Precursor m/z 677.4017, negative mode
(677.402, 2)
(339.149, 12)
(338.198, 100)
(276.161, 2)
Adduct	[2M-H]-
Formula	C18H29NO5
Fragments	338.198 C18H28NO5-
Rdbe	5
Groups	carboxylic acid; amide; alcohol
Smiles	O=C(O)C12CCC(C(=O)NCC3(OCCO)CCCC3)(CC1)CC2
Instrument	Bruker timsTOF Pro 2
Collision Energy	stepped 20/40/60 eV
Ccs	278.6
